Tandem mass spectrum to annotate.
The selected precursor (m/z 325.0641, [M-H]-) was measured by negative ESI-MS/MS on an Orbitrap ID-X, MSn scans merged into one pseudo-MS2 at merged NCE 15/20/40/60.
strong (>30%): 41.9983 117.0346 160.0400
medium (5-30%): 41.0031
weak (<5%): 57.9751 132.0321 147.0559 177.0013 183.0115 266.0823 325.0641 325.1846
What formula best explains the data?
C17H14N2O3S
Compound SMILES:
COc1cccc(NC(=S)NC(=O)c2cc3ccccc3o2)c1
